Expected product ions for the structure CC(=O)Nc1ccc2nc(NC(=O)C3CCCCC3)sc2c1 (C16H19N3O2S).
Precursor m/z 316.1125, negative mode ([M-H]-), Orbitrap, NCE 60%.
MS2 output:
206.0383:100 179.0275:71 164.0041:7 205.0305:4 190.0070:3 190.9911:3 163.0201:2 148.0092:2
